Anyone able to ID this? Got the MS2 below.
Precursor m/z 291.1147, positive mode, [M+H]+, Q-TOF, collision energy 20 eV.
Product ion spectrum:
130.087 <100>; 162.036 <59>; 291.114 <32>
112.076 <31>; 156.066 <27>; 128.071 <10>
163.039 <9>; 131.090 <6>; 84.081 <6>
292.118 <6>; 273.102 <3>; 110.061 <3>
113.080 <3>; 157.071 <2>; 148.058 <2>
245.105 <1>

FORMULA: C15H15FN2O3
NAME: 1-(4-fluoro-1H-indole-2-carbonyl)piperidine-4-carboxylic acid
SMILES: O=C(O)C1CCN(C(=O)c2cc3c(F)cccc3[nH]2)CC1
